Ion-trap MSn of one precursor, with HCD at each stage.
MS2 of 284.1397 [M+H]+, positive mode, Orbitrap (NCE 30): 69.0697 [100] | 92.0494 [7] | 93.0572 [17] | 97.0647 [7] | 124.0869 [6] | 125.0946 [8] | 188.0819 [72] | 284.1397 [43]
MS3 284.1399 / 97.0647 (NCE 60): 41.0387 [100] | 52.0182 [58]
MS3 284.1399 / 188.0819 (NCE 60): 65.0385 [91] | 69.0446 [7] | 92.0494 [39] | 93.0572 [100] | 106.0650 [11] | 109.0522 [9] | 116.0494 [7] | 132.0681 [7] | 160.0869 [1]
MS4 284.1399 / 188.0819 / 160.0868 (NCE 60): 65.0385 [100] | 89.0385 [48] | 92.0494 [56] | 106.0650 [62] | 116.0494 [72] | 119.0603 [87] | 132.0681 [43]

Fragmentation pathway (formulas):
C16H18N3O2+, minus C10H9N3O gives C6H9O+
C16H18N3O2+, minus C6H8O gives C10H10N3O+, minus CO gives C9H10N3+
FORMULA: C16H17N3O2
SMILES: c1(Oc2ccc(NC(=O)C3CCCC3)cc2)cnccn1
